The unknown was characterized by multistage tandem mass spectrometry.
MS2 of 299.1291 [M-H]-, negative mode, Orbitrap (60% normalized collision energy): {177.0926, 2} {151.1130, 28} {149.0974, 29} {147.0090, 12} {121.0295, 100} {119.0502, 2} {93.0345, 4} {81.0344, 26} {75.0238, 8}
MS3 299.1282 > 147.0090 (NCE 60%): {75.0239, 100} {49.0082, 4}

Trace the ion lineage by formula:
C18H19O4- -(C10H16O)-> C8H3O3-
{"formula": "C18H20O4", "smiles": "O=C(O)c1ccccc1C(=O)OC1CC2CC1C1CCCC21"}
